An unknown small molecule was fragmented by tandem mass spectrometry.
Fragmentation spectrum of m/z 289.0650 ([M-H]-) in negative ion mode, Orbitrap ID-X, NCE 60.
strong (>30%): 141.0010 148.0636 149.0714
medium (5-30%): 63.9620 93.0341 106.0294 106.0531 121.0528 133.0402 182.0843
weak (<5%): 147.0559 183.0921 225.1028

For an [M-H]- ion, the uncharged species has mass 289.0650 + 1.0073 = 290.0723 Da.
With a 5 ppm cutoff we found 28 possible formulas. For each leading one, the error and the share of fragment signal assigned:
C14H14N2O3S -0.8 ppm, 100%
C9H15ClN6OS +2.1 ppm, 53%
C8H15N6O2PS +2.7 ppm, 99%
C11H12F2N2O5 +2.9 ppm, 53%
C11H15FN2O4S -4.8 ppm, 92%
In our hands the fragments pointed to C14H14N2O3S: -0.8 ppm, RDBE 9.
Observed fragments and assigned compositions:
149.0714 C8H9N2O-, loss of C6H4O2S
148.0636 C8H8N2O-, loss of C6H5O2S
141.0010 C6H5O2S-, loss of C8H8N2O
133.0402 C7H5N2O-, loss of C7H8O2S
121.0528 C7H7NO-, loss of C7H6NO2S
106.0531 C6H6N2-, loss of C8H7O3S
63.9620 O2S-, loss of C14H13N2O
Record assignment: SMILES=CC(=O)Nc1ccc(NS(=O)(=O)c2ccccc2)cc1; formula=C14H14N2O3S
